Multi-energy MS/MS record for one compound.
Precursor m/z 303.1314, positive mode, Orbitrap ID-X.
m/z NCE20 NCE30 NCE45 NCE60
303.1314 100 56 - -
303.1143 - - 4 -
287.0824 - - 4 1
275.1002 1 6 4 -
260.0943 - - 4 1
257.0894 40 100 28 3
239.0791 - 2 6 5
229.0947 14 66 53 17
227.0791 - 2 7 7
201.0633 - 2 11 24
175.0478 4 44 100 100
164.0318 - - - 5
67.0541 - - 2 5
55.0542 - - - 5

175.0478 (C7H6F3N2+) becomes the base peak at high energy, while 303.1314 (C14H18F3N2O2+) holds that role at low energy.
Question: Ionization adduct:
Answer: [M+H]+
Question: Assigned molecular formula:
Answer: C14H17F3N2O2
Question: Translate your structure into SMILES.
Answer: CCOC(=O)C1CCN(c2ccc(C(F)(F)F)cn2)CC1
